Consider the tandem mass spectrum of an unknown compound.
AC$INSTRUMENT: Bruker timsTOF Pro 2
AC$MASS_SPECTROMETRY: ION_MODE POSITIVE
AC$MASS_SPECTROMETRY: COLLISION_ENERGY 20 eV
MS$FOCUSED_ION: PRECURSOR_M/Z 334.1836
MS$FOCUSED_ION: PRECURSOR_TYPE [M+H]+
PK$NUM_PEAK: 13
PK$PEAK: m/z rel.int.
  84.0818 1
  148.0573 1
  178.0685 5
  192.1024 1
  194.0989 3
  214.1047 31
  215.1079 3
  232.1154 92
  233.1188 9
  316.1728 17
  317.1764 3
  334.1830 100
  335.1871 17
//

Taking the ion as [M+H]+, the neutral mass is 334.1836 - 1.0073 = 333.1763 Da.
Neutral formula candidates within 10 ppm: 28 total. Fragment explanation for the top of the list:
C16H25F2NO4 +3.5 ppm, 90%
C12H24FN7OS +4.8 ppm, 85%
C10H26F2N5O3P +6.6 ppm, 88%
C19H24FNO3 +6.9 ppm, 88%
Coverage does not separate C16H25F2NO4 from C19H24FNO3; the formula is C16H25F2NO4 (+3.5 ppm, RDBE 4).
Explained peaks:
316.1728 C16H24F2NO3+, loss of water (H2O)
232.1154 C11H16F2NO2+, loss of C5H10O2
214.1047 C11H14F2NO+, loss of C5H12O3
178.0685 C7H10F2NO2+, loss of C9H16O2
Substructure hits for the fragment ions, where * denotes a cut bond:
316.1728 *C1(C(F)(F)C(=O)N2CCC(OCC3CCOC3)CC2)CCC1
232.1154 *C1CCN(C(=O)C(F)(F)C2(O)CCC2)CC1
214.1047 *C1CCN(C(=O)C(F)(F)C2(*)CCC2)CC1
Candidate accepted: C(F)(F)(C(=O)N1CCC(OCC2CCOC2)CC1)C1(O)CCC1, C16H25F2NO4.
